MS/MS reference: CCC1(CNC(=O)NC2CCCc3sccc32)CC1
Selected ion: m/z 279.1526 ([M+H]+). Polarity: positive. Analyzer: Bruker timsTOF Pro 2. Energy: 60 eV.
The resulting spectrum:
77.039|22; 91.054|25; 97.011|100 <C5H5S+>; 103.055|42; 104.062|23; 122.019|15 <C7H6S+>; 135.027|21 <C8H7S+>; 137.042|76 <C8H9S+>
